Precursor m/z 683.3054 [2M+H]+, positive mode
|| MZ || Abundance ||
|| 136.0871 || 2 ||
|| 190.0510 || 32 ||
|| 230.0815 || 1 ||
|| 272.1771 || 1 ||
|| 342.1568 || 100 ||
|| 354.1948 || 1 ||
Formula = C17H19N5O3
Smiles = Cc1nnc(CNC(=O)c2ccc3c(c2)N(C)C(=O)CO3)n1C1CC1
Instrument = Bruker timsTOF Pro 2
Collision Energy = stepped 20/40/60 eV
Ccs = 245.6
